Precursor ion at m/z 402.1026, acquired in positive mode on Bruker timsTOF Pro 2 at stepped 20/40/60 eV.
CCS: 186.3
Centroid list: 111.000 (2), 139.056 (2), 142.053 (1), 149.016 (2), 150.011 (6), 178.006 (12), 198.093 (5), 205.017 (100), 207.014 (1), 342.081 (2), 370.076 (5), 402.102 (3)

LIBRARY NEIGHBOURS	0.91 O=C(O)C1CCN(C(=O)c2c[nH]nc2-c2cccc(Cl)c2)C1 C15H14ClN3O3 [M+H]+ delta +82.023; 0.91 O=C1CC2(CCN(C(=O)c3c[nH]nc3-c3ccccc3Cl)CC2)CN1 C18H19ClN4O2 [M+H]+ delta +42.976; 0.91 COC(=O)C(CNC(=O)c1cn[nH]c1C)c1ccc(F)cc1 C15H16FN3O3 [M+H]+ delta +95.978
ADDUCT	[M+H]+
FORMULA	C20H17ClFN3O3
PRECURSOR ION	C20H18ClFN3O3+
FRAGMENTS	370.076 C19H14ClFN3O2+, 198.093 C10H13FNO2+
SMILES	COC(=O)C(CNC(=O)c1c[nH]nc1-c1ccc(Cl)cc1)c1ccc(F)cc1
NAME	methyl 3-{[3-(4-chlorophenyl)-1H-pyrazol-4-yl]formamido}-2-(4-fluorophenyl)propanoate
